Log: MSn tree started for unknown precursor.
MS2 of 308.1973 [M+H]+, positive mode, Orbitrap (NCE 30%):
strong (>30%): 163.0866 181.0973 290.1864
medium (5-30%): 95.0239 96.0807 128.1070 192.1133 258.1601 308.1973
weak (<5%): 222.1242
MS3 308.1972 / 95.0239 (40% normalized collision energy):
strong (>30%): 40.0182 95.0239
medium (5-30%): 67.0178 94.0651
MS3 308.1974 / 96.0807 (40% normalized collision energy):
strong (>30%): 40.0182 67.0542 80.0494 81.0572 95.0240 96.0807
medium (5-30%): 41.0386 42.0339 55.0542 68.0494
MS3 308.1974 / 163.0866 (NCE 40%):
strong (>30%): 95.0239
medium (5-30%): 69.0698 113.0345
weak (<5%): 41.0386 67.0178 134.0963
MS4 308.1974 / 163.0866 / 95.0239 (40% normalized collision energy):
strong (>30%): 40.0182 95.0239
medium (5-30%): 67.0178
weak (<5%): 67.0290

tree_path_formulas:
C16H26N3O3+, minus C12H23NO2 gives C4H3N2O+
C16H26N3O3+, minus C10H16N2O3 gives C6H10N+
C16H26N3O3+, minus C7H15NO2 gives C9H11N2O+, minus C5H8 gives C4H3N2O+
Identify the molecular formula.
C16H25N3O3
Can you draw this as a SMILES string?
C1(n2ccc(C(=O)N3CCC(O)(COC)CC3)n2)CCCC1
Chemical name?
1-(1-cyclopentyl-1H-pyrazole-3-carbonyl)-4-(methoxymethyl)piperidin-4-ol
